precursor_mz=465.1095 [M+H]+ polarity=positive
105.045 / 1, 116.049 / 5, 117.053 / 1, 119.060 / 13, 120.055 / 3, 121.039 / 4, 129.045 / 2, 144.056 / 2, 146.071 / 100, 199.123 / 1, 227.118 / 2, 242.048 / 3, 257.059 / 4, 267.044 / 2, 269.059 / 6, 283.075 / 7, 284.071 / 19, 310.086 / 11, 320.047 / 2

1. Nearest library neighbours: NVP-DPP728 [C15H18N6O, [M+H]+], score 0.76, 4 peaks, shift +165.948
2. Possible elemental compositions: C22H25ClF4S2 (0.0 ppm), C22H18Cl2N8 (-2.0 ppm), C16H24N4O8S2 (-2.9 ppm), C15H23ClF6O7 (-3.1 ppm); 205 CHNOPSFCl formulas within 5 ppm
3. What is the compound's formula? C22H18Cl2N8
4. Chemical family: Organoheterocyclic compounds > Diazines > Pyrimidines and pyrimidine derivatives
5. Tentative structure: c1(-c2nc(NCCNc3ccc(C#N)cn3)ncc2-c2ncc(C)[nH]2)ccc(Cl)cc1Cl
6. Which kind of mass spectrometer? Orbitrap ID-X
7. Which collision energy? 60% (normalized)
